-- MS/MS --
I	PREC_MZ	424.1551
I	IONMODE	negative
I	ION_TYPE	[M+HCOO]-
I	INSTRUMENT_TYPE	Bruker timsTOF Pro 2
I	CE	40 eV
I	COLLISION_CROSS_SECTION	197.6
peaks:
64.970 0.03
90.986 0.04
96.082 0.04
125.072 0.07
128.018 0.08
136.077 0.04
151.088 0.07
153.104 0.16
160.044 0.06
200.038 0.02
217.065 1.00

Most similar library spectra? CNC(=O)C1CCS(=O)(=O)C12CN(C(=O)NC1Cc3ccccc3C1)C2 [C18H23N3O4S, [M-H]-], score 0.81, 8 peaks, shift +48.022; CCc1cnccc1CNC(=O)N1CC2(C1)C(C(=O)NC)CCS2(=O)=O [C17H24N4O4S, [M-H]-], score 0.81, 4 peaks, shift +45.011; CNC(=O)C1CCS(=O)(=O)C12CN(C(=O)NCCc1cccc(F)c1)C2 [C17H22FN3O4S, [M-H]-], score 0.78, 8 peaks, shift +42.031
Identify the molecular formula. C18H25N3O4S
What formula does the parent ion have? C19H26N3O6S-
Which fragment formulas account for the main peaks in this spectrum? 217.065 C8H13N2O3S-, 153.104 C8H13N2O-, 151.088 C8H11N2O-, 128.018 C5H6NOS-, 125.072 C6H9N2O-
Annotation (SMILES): CCc1cccc(CNC(=O)N2CC3(C2)C(C(=O)NC)CCS3(=O)=O)c1
